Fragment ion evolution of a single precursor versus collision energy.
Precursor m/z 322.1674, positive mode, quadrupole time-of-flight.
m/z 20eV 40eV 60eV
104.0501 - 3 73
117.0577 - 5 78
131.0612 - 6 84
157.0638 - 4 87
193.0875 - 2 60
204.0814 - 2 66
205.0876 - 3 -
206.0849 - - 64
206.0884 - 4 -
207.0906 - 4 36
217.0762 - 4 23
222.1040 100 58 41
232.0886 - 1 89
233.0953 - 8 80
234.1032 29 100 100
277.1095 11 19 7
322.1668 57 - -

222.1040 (C14H12N3+) is most intense at low collision energy but is overtaken by 234.1032 (C15H12N3+) at high collision energy.
{"adduct": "[M+H]+", "fragments": "277.1095 C16H13N4O+; 234.1032 C15H12N3+; 232.0886 C15H10N3+; 222.1040 C14H12N3+; 217.0762 C15H9N2+", "formula": "C18H19N5O", "smiles": "CCNC(=O)NCc1cn(-c2ccccc2)nc1-c1ccncc1", "name": "3-ethyl-1-{[1-phenyl-3-(pyridin-4-yl)-1H-pyrazol-4-yl]methyl}urea"}
